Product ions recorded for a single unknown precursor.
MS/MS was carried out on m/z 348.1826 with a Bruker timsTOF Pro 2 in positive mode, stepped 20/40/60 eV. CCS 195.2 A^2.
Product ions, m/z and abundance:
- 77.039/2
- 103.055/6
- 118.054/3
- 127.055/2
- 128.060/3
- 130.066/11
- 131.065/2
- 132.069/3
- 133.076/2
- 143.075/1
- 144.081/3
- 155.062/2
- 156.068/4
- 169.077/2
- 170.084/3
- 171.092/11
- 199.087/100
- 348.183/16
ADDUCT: [M+H]+
FORMULA: C20H21N5O
SMILES: Cc1cc(C)n(-c2ccc(C(=O)N3CCC(c4ncccn4)C3)cc2)n1
